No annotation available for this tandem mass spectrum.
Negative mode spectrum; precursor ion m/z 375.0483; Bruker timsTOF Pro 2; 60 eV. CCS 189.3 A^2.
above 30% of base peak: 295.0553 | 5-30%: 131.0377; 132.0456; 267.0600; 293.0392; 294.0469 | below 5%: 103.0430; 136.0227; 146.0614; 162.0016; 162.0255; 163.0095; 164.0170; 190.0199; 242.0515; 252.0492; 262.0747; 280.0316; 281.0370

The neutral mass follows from [M-H]- as 375.0483 + 1.0073 = 376.0556 Da.
Considering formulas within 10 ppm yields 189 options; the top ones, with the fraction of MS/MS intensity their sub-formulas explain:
C9H9F5N6O5 +0.3 ppm, 100%
C15H10F2N6O2S +0.5 ppm, 100%
C10H13F4N4O5P -1.0 ppm, 100%
C17H16N2O4S2 +1.1 ppm, 100%
C11H13ClF4N4O4 -1.5 ppm, 100%
Coverage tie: C17H16N2O4S2 and C9H9F5N6O5. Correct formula C17H16N2O4S2, mass error +1.1 ppm, RDBE 11.
Fragment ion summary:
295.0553 C16H11N2O2S-, loss of CH4O2S
294.0469 C16H10N2O2S-, loss of CH5O2S
267.0600 C15H11N2OS-, loss of C2H4O3S
163.0095 C8H5NOS-, loss of C9H10NO3S
162.0255 C8H6N2S-, loss of C9H9O4S
The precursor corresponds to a C17H16N2O4S2 species with structure COc1cccc(Cc2nc3sc4c(c3c(=O)[nH]2)CCS(=O)(=O)C4)c1.
